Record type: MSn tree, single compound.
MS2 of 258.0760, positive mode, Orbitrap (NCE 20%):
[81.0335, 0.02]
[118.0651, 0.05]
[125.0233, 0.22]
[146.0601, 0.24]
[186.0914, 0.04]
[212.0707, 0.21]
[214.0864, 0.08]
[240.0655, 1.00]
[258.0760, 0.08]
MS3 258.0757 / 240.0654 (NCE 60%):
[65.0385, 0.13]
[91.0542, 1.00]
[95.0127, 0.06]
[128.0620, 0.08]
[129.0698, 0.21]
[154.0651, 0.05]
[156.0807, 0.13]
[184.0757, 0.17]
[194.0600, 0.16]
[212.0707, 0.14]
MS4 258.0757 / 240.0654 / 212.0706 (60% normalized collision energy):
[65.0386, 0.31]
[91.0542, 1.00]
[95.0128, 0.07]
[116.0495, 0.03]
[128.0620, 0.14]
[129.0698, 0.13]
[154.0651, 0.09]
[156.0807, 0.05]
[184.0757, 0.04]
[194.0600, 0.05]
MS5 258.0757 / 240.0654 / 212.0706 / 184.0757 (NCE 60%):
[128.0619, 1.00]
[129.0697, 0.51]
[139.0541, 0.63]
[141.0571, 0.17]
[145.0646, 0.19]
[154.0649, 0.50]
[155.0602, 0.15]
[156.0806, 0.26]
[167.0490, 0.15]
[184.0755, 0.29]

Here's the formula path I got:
C14H12NO4+, minus H2O gives C14H10NO3+, minus CO gives C13H10NO2+, minus CO gives C12H10NO+
{"adduct": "[M+H]+", "formula": "C14H11NO4", "smiles": "O=C(O)c1occc1CN1C(=O)Cc2ccccc21", "name": "3-[(2-oxo-2,3-dihydro-1H-indol-1-yl)methyl]furan-2-carboxylic acid"}
